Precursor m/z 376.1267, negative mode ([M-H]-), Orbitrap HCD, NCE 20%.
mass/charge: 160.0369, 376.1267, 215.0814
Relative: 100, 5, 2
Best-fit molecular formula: C19H18F3N3O2
Structure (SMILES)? O=C(NCC1CC(=O)N(c2ccccc2)C1)Nc1ccccc1C(F)(F)F
